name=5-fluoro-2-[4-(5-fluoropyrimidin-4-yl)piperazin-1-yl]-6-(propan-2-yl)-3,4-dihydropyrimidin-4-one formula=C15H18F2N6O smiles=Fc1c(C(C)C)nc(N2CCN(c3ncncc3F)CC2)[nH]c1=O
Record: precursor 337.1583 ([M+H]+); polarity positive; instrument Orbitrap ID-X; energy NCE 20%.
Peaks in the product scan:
- big peaks: 337.1581 [C15H19F2N6O+]
- mid-size peaks: 140.0616 [C6H7FN3+]
- small peaks: 198.1036 [C9H13FN3O+]
